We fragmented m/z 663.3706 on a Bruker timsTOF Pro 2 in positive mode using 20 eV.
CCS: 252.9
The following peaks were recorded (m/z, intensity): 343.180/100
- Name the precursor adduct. [2M+Na]+
- Elemental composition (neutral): C18H25FN2O2
